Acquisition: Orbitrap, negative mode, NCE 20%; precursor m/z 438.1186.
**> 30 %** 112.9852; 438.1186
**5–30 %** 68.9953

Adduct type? [M-H]-
Formula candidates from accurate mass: C16H26FN3O6S2 (+2.7 ppm), C12H31ClN5O4PS2 (+3.5 ppm), C21H21ClF3N3O2 (-3.6 ppm), C17H19F2N7O3S (+4.7 ppm); 118 CHNOPSFCl formulas within 5 ppm
Elemental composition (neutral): C21H21ClF3N3O2
Which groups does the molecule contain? amide; tertiary amine; benzene ring; pyrrolidine; trifluoromethyl; aryl chloride
Can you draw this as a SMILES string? O=C(CNC(=O)c1cccc(C(F)(F)F)c1)NC1CCN(Cc2ccc(Cl)cc2)C1
Best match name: CCR2 antagonist 4
